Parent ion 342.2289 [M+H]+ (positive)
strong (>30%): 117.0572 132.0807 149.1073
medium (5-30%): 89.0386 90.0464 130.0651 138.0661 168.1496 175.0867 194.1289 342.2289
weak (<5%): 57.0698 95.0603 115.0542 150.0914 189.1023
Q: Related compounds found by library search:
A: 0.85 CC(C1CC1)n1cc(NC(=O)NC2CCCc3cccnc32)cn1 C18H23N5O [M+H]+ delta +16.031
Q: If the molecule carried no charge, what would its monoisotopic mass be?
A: 341.2216
Q: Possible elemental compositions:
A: C19H27N5O (+0.2 ppm), C18H31NO5 (+4.1 ppm), C17H32N3O2P (-4.7 ppm), C16H33F2NO2S (+4.7 ppm); 10 CHNOPSFCl formulas within 5 ppm
Q: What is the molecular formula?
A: C19H27N5O
Q: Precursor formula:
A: C19H28N5O+
Q: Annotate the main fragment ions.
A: 149.1073 C9H13N2+; 132.0807 C9H10N+; 117.0572 C8H7N+; 90.0464 C7H6+; 89.0386 C7H5+
Q: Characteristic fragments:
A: 57.0698 = butyl cation
Q: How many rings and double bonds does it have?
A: 9
Q: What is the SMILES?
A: CCc1c(NC(=O)NC2CCCc3cccnc32)cnn1CC(C)C
Q: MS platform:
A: Orbitrap ID-X, MSn scans merged into one pseudo-MS2
Q: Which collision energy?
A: stepped or merged NCE 20/30/40/60
